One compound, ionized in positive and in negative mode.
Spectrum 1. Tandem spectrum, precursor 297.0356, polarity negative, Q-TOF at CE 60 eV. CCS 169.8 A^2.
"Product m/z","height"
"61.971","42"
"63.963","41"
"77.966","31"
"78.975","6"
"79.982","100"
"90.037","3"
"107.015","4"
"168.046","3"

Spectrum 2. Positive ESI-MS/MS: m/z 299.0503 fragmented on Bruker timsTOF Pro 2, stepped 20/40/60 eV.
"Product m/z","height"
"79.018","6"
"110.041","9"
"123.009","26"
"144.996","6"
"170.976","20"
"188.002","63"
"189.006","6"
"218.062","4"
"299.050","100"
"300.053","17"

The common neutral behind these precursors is 298.0429 from 297.0356 as [M-H]-, 298.0430 from 299.0503 as [M+H]+.
formula: C12H11FN2O4S
fragments: from the [M+H]+ precursor, 218.062 C12H9FNO2+; 188.002 C6H6NO4S+; 170.976 C6H3O4S+; 110.041 C6H5FN+
name: N-(2-fluorophenyl)-5-methyl-4-sulfamoylfuran-2-carboxamide
smiles: Cc1oc(C(=O)Nc2ccccc2F)cc1S(N)(=O)=O
